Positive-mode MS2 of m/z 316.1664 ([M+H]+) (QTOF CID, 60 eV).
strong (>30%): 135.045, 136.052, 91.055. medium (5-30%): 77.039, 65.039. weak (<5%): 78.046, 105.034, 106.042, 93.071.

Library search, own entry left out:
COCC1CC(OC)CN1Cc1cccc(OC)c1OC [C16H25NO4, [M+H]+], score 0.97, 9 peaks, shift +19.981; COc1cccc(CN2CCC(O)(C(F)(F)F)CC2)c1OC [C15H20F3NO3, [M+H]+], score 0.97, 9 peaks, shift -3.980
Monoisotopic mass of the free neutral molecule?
315.1583
Formulas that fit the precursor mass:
C9H23ClFN7O2 (+1.7 ppm), C17H21N3O3 (+2.6 ppm), C12H21F4N3O2 (+6.8 ppm), C14H25N3O3S (-8.1 ppm), C12H19F2N7O (-8.9 ppm); 33 CHNOPSFCl formulas within 10 ppm
What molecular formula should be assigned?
C17H21N3O3
Proper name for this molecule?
N-{1-[(2,3-dimethoxyphenyl)methyl]-1H-pyrazol-5-yl}cyclobutanecarboxamide
SMILES:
c1ccc(OC)c(OC)c1Cn1nccc1NC(=O)C1CCC1
